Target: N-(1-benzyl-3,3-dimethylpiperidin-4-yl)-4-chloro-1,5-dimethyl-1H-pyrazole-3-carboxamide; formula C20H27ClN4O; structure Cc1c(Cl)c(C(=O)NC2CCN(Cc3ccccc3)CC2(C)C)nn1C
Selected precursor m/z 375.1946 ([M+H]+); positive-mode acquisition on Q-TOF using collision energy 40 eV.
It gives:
83.086:0.07; 91.055:1.00; 110.097:0.04; 120.081:0.07; 157.017:0.10; 200.145:0.02; 202.160:0.67; 375.195:0.04
Ion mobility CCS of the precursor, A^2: 190.9
